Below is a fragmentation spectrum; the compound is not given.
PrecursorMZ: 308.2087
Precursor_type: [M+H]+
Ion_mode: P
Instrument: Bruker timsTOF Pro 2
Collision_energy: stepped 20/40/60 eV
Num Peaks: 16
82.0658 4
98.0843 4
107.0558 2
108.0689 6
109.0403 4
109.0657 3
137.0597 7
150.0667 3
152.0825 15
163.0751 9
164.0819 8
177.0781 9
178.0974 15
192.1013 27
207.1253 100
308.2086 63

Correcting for [M+H]+, the parent compound comes out at 308.2087 - 1.0073 = 307.2014 Da.
Within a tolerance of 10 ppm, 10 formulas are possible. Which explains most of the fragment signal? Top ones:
C15H25N5O2 +1.9 ppm, 100%
C15H33NOS2 +3.5 ppm, 63%
C10H26ClN9 +4.7 ppm, 95%
C13H24F3N5 +9.9 ppm, 93%
Assigned: C15H25N5O2; ppm error +1.9; rings + double bonds 6.
Identify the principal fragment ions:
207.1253 C10H15N4O+, loss of C5H11NO
178.0974 C9H12N3O+, loss of C6H14N2O
177.0781 C8H9N4O+, loss of C7H17NO
164.0819 C8H10N3O+, loss of C7H16N2O
152.0825 C7H10N3O+, loss of C8H16N2O
109.0403 C5H5N2O+, loss of C10H21N3O
108.0689 C6H8N2+, loss of C9H18N3O2
98.0843 C5H10N2+, loss of C10H16N3O2
82.0658 C5H8N+, loss of C10H18N4O2
Our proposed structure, CCC(C)NC(=O)CN1CCN(c2cncc(OC)n2)CC1, matches the formula C15H25N5O2.
